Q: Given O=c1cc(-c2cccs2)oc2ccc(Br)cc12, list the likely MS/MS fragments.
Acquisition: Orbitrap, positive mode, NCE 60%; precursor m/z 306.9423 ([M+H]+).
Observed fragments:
• 92.0254; 18
• 108.0025; 23
• 109.0104; 58
• 120.0203; 21
• 134.9896; 27
• 198.9387; 20
• 200.0288; 100
• 227.0161; 76
• 228.0239; 48
• 306.9425; 50
